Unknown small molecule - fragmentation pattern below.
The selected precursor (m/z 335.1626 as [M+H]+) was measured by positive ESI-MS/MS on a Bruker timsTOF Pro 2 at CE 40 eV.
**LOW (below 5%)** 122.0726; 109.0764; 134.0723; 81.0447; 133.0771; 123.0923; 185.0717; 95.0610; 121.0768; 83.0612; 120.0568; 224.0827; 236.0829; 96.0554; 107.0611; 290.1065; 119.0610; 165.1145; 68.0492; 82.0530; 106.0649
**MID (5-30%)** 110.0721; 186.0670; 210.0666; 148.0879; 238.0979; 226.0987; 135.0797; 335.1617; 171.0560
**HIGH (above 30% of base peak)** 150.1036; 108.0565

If [M+H]+ is correct, the neutral compound is 335.1626 - 1.0073 = 334.1553 Da.
Accurate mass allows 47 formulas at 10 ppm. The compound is C18H18N6O (+3.3 ppm, 13 rings plus double bonds).
My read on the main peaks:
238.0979 C14H12N3O+, loss of C4H7N3
226.0987 C13H12N3O+, loss of C5H7N3
210.0666 C12H8N3O+, loss of C6H11N3
186.0670 C10H8N3O+, loss of C8H11N3
171.0560 C10H7N2O+, loss of C8H12N4
150.1036 C8H12N3+, loss of C10H7N3O
148.0879 C8H10N3+, loss of C10H9N3O
110.0721 C5H8N3+, loss of C13H11N3O
108.0565 C5H6N3+, loss of C13H13N3O
Which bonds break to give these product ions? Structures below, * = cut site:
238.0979 *CCC(C*)Nc1ncnc2c1oc1ccccc12
186.0670 *Nc1ncnc2c1oc1ccccc12
171.0560 *c1ncnc2c1oc1ccccc12
150.1036 *C1CCN(c2ccn(C)n2)C1
Candidate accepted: Cn1ccc(N2CCC(Nc3ncnc4c3oc3ccccc34)C2)n1, C18H18N6O.
